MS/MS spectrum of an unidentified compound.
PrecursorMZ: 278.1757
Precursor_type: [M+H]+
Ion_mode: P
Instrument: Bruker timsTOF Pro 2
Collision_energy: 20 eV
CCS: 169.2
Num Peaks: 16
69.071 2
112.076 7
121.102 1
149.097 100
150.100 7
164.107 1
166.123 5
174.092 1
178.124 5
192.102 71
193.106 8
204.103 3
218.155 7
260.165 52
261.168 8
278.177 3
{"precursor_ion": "C16H24NO3+", "fragments": "260.165 C16H22NO2+; 218.155 C14H20NO+; 192.102 C11H14NO2+; 178.124 C11H16NO+; 166.123 C10H16NO+; 149.097 C10H13O+; 112.076 C6H10NO+", "formula": "C16H23NO3", "smiles": "Cc1cc(CCNC(=O)CC2(O)CCC2)cc(C)c1O", "name": "N-[2-(4-hydroxy-3,5-dimethylphenyl)ethyl]-2-(1-hydroxycyclobutyl)acetamide"}
